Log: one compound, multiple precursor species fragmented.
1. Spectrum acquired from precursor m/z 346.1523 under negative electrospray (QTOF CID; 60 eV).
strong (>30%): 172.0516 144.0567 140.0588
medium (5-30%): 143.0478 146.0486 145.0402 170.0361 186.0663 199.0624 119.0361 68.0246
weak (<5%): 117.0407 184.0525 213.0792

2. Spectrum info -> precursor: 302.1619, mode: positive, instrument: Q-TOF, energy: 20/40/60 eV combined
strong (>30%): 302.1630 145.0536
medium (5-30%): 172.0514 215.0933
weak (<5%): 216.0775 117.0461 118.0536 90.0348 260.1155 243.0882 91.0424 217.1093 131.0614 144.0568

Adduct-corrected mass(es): 301.1541 from 346.1523 as [M+HCOO]-, 301.1546 from 302.1619 as [M+H]+.
Q: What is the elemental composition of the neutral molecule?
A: C15H19N5O2
Q: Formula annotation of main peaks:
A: from the [M+H]+ precursor, 215.0933 C11H11N4O+; 172.0514 C9H6N3O+
Q: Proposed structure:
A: CC(C)NC(=O)CN(C)C(=O)c1ccc(-n2cncn2)cc1
Q: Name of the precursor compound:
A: 2-{N-methyl-1-[4-(1H-1,2,4-triazol-1-yl)phenyl]formamido}-N-(propan-2-yl)acetamide
